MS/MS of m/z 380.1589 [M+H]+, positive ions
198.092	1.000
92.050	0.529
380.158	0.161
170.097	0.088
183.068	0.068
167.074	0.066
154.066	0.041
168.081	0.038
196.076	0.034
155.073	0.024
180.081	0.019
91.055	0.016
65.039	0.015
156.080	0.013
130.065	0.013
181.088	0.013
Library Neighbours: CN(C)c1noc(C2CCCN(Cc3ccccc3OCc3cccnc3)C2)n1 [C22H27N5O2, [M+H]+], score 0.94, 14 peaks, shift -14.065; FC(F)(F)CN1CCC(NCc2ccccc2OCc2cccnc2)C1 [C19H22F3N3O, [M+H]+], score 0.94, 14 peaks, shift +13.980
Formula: C19H20F3N3O2
Name: 4-({2-[(pyridin-3-yl)methoxy]phenyl}methyl)-1-(2,2,2-trifluoroethyl)piperazin-2-one
Smiles: O=C1CN(Cc2ccccc2OCc2cccnc2)CCN1CC(F)(F)F
Instrument: Bruker timsTOF Pro 2
Collision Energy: stepped 20/40/60 eV
Ccs: 176.4
